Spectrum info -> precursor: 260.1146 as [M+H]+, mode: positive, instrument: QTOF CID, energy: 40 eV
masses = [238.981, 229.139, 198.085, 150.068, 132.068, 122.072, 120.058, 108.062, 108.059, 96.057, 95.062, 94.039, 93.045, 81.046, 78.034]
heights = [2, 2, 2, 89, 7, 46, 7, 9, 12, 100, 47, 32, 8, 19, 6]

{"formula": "C12H13N5O2", "smiles": "O=C1CC(c2nc(C3CC3)no2)CN1c1cn[nH]c1"}
